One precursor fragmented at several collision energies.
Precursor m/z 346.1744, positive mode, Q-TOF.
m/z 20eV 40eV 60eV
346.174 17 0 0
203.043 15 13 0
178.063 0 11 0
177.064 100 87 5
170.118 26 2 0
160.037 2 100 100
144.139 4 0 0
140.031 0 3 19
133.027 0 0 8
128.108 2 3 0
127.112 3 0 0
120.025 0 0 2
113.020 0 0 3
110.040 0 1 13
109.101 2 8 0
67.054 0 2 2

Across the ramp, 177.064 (C7H8F3N2+) is the base peak at the low end and 160.037 (C7H5F3N+) at the high end.
{"adduct": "[M+H]+", "fragments": "203.043 C8H6F3N2O+, 177.064 C7H8F3N2+, 170.118 C9H16NO2+, 160.037 C7H5F3N+, 140.031 C7H4F2N+, 110.040 C6H5FN+", "formula": "C16H22F3N3O2", "smiles": "CC1(C)CC(CNC(=O)NCc2cccc(C(F)(F)F)n2)CCO1"}
